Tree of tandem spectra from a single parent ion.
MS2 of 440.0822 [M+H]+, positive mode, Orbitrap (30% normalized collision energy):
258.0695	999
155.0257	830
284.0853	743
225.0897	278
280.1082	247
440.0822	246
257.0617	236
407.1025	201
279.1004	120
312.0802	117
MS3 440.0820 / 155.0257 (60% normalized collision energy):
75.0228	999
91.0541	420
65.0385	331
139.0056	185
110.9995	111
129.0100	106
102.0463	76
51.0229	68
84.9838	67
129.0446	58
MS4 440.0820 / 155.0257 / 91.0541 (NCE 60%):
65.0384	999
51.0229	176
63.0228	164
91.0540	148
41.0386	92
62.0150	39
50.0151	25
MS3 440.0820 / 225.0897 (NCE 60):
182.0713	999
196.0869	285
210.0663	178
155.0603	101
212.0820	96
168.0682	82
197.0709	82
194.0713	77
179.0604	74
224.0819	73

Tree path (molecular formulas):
C22H19ClN3O3S+, minus C14H11N3O2S gives C8H8ClO+, minus CHClO gives C7H7+
C22H19ClN3O3S+, minus C9H8ClO2S gives C13H11N3O+
formula: C22H18ClN3O3S
smiles: CC(Oc1cccc(Cl)c1)C(=O)Nc1ccc2c(c1)Sc1ncccc1C(=O)N2C
